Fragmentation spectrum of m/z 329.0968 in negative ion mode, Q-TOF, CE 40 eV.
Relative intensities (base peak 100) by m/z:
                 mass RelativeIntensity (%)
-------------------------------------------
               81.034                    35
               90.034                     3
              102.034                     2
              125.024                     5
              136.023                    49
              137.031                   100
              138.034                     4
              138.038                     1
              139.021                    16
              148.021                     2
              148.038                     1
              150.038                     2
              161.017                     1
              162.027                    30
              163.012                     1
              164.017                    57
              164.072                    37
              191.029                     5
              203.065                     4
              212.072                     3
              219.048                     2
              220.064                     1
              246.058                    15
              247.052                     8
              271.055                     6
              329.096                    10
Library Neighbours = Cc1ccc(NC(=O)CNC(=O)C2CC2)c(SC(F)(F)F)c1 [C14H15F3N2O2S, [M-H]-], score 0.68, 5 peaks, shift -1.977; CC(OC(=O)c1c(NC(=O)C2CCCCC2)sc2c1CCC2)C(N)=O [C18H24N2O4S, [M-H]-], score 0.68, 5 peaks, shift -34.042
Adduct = [M-H]-
Neutral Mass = 330.1038
Candidate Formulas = C17H18N2O3S (+0.8 ppm), C13H21ClF2O5 (-1.5 ppm), C11H19N6O2PS (+3.9 ppm); 73 CHNOPSFCl formulas within 10 ppm
Formula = C17H18N2O3S
Fragments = 164.017 C8H6NOS-; 162.027 C8H6N2S-; 137.031 C7H7NS-; 136.023 C7H6NS-; 81.034 C5H5O-
Smiles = Cc1ccoc1C(=O)Nc1sc2c(c1C(=O)NC1CC1)CCC2
Name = N-[3-(cyclopropylcarbamoyl)-4H,5H,6H-cyclopenta[b]thiophen-2-yl]-3-methylfuran-2-carboxamide
